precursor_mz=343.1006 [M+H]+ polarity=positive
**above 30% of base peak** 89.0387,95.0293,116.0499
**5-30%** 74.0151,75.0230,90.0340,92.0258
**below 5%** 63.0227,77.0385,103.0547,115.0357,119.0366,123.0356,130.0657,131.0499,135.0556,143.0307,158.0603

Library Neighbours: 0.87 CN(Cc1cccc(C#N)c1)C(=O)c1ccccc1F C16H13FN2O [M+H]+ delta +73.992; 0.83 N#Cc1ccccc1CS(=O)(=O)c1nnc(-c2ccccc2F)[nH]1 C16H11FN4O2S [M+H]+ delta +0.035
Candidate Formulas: C17H12F2N4O2 (+1.4 ppm), C15H22Cl2F2O2 (-9.3 ppm), C15H20ClN2O3P (+9.7 ppm); 97 CHNOPSFCl formulas within 10 ppm
Formula: C17H12F2N4O2
Precursor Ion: C17H13F2N4O2+
Fragments: 143.0307 C7H5F2O+, 116.0499 C8H6N+, 95.0293 C6H4F+, 89.0387 C7H5+, 75.0230 C6H3+
Smiles: n1nc(-c2cccc(OC(F)F)c2)oc1NCc1cccc(C#N)c1
Instrument: Bruker timsTOF Pro 2
Collision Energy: 60 eV
Ccs: 186.5
